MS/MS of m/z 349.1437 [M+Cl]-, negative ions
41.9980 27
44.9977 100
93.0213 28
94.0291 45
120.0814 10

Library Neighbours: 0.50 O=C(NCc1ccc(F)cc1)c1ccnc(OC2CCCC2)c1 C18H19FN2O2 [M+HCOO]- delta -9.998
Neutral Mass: 314.1743
Formula: C17H22N4O2
Smiles: Cc1ccc(NC(=O)Nc2cnn(C3CCOCC3)c2)cc1C
Instrument: Orbitrap ID-X
Collision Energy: 60% (normalized)
